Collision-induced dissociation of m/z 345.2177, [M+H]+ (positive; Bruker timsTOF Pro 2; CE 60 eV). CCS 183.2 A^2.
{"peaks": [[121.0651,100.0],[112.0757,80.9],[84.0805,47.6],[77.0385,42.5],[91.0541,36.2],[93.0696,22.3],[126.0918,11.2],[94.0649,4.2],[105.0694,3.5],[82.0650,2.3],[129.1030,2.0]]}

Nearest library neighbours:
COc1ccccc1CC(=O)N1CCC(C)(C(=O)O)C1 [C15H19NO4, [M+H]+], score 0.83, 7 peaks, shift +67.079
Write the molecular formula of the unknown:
C20H28N2O3
Do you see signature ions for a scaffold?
91.0541 = benzyl/tropylium; 84.0805 = tetrahydropyridinium (piperidine type); 77.0385 = phenyl
What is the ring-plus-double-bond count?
8
Give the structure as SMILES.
CC(=O)N1CCC(C(=O)NCc2ccc(C)cc2OCC2CC2)CC1
Structure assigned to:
1-acetyl-N-{[2-(cyclopropylmethoxy)-4-methylphenyl]methyl}piperidine-4-carboxamide
